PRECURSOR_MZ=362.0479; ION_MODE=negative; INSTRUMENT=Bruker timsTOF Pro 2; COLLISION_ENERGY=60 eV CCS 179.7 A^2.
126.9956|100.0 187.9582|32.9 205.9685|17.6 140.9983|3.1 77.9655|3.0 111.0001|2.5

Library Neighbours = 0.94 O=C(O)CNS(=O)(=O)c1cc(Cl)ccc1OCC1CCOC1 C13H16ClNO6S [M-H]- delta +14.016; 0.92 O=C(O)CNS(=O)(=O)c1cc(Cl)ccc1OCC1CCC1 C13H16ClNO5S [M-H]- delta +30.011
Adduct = [M-H]-
Candidate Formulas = C14H18ClNO6S (+2.3 ppm), C10H8F3N7O5 (+3.5 ppm), C13H7F2N7O4 (+6.7 ppm); 130 CHNOPSFCl formulas within 10 ppm
Formula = C14H18ClNO6S
Fragments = 205.9685 C6H5ClNO3S-; 187.9582 C6H3ClNO2S-; 126.9956 C6H4ClO-
Smiles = CC(NS(=O)(=O)c1cc(Cl)ccc1OCC1CCOC1)C(=O)O
